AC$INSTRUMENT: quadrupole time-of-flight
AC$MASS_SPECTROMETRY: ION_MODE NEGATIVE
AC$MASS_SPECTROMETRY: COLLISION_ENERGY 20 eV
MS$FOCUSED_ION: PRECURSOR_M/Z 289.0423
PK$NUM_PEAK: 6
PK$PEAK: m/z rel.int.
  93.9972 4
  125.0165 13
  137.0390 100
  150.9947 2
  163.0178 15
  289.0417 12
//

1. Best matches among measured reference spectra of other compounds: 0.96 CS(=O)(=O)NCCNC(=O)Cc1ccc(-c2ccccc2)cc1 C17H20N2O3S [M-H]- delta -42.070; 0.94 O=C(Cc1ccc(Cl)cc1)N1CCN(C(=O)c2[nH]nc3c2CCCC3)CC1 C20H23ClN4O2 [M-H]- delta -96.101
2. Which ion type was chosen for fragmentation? [M-H]-
3. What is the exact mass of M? 290.0492
4. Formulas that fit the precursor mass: C11H15ClN2O3S (+1.3 ppm), C12H8ClFN6 (+4.4 ppm), C7H14ClF2N4O2P (-5.2 ppm), C7H19N2O4PS2 (-9.7 ppm), C9H14ClF3N2OS (+9.8 ppm); 60 CHNOPSFCl formulas within 10 ppm
5. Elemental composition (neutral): C11H15ClN2O3S
6. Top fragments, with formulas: 163.0178 C4H7N2O3S-, 137.0390 C3H9N2O2S-, 125.0165 C7H6Cl-
7. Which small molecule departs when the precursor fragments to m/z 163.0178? C7H7Cl
8. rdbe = 5
9. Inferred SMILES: CS(=O)(=O)NCCNC(=O)Cc1ccccc1Cl
